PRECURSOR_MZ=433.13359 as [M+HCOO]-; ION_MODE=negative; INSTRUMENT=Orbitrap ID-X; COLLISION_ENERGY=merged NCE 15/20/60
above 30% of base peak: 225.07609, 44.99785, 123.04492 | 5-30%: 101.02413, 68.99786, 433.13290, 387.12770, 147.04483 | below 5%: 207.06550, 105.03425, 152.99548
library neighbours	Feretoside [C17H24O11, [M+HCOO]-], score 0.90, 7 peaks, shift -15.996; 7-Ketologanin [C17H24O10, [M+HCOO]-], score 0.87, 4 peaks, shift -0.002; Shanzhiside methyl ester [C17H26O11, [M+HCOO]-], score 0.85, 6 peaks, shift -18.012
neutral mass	388.1369
candidate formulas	C14H24N6O3S2 (+0.7 ppm), C11H25N4O9P (-1.4 ppm), C14H22ClFN8S (-1.8 ppm), C23H21N2O2P (+3.4 ppm), C17H24O10 (-4.0 ppm); 64 CHNOPSFCl formulas within 5 ppm
formula	C17H24O10
fragments	387.12770 C17H23O10-; 225.07609 C11H13O5-; 147.04483 C9H7O2-; 123.04492 C7H7O2-; 101.02413 C4H5O3-; 68.99786 C3HO2-; 44.99785 CHO2-
neutral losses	CH2O2 (formic acid from the adduct) to 387.12770
np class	Terpenoids > Monoterpenoids
name	Geniposide
smiles	COC(=O)C1=COC(OC2OC(CO)C(O)C(O)C2O)C2C(CO)=CCC12
